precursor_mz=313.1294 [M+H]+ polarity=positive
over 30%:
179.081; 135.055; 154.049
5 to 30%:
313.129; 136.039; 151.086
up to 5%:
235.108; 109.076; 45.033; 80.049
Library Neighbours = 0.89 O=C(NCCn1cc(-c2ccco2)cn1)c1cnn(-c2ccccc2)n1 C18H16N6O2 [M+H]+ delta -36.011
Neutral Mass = 312.1222
Candidate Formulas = C16H16N4O3 (-0.4 ppm), C13H20ClF3N2O (+1.6 ppm), C13H17FN4O4 (-4.0 ppm), C9H13FN10O2 (+4.6 ppm), C13H22F2O4S (+4.6 ppm); 22 CHNOPSFCl formulas within 5 ppm
Formula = C16H16N4O3
Smiles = Cn1cccc(C(=O)NCCn2cc(-c3ccco3)cn2)c1=O
Instrument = Orbitrap ID-X
Collision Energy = NCE 20/30/60 merged
